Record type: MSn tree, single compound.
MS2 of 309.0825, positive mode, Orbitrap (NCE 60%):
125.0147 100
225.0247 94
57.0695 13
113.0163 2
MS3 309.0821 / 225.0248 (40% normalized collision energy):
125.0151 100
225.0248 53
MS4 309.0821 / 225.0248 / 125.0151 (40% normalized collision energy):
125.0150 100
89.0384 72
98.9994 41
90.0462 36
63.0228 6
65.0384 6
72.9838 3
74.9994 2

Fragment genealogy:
C15H18ClN2OS+, minus C5H8O gives C10H10ClN2S+, minus C3H4N2S gives C7H6Cl+
{"adduct": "[M+H]+", "formula": "C15H17ClN2OS", "smiles": "CCCCC(=O)Nc1ncc(Cc2ccccc2Cl)s1"}
